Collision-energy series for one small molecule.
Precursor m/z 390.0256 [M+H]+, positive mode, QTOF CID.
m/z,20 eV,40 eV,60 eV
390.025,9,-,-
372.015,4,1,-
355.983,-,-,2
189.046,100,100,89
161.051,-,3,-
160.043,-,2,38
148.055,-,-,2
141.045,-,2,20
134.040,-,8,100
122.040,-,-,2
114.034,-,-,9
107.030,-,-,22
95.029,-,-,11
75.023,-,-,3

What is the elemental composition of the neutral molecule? C17H13BrFN3O2. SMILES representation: COc1ccc(Br)cc1NC(=O)c1ccn(-c2ccc(F)cc2)n1.
